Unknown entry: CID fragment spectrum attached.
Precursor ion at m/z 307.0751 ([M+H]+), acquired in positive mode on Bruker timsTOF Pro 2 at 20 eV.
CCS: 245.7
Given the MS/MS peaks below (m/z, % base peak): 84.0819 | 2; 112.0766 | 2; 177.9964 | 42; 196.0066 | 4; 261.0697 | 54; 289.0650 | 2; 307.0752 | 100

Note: [M+H]+ assumed; M = 307.0751 - 1.0073 = 306.0678 Da.
Elemental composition C14H14N2O4S (+1.3 ppm, RDBE 9), picked from 71 formulas within 10 ppm.
Product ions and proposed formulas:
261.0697 C13H13N2O2S+, loss of formic acid (or H2O + CO) (CH2O2)
196.0066 C8H6NO3S+, loss of C6H9NO
177.9964 C8H4NO2S+, loss of C6H11NO2
Verdict: CC1(C(=O)O)CCN(C(=O)c2csc(-c3ccoc3)n2)C1 (formula C14H14N2O4S).
